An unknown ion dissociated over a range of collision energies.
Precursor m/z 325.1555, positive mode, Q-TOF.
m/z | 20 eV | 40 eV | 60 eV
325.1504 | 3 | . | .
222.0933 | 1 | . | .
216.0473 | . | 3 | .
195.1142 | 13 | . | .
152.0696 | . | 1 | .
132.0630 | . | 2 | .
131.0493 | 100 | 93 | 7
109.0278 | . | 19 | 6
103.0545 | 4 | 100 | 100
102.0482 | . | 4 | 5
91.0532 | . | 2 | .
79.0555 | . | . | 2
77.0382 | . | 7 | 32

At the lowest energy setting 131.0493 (C9H7O+) is the base peak; at the highest, 103.0545 (C8H7+) is.
1. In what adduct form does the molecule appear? [M+H-NH3]+
2. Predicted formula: C19H23N3O3
3. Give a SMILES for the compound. Cc1ccc(C(=O)N2CCN(C(=O)CC(N)c3ccccc3)CC2)o1
